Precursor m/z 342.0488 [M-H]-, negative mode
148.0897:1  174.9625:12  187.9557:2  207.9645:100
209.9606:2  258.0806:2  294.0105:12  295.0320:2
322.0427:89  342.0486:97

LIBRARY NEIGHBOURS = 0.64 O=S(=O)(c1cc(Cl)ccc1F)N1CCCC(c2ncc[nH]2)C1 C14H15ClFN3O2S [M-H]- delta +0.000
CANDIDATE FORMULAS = C14H15ClFN3O2S (+0.9 ppm), C8H15F5N3O2PS (+5.2 ppm), C10H15ClFN3O7 (-6.4 ppm), C12H19Cl2NO6 (-8.4 ppm), C10H19FN3O3PS2 (-8.4 ppm); 102 CHNOPSFCl formulas within 10 ppm
FORMULA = C14H15ClFN3O2S
FRAGMENTS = 322.0427 C14H13ClN3O2S-, 294.0105 C12H9ClN3O2S-, 207.9645 C6H4ClFNO2S-, 174.9625 C6H4ClO2S-
SMILES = O=S(=O)(NCc1cnn2c1CCCC2)c1ccc(Cl)cc1F
INSTRUMENT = Bruker timsTOF Pro 2
COLLISION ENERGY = 20 eV
CCS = 174.1
